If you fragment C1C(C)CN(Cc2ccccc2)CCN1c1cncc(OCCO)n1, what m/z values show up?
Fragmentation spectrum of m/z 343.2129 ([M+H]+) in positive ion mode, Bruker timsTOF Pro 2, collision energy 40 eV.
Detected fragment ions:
343.2142	2
237.1360	3
228.1134	4
207.1250	8
196.1088	24
182.0930	4
178.0985	4
170.0932	4
166.0981	2
152.0824	14
138.0670	9
126.0668	6
124.0511	10
97.0893	2
91.0547	100
82.0660	11
68.0507	2
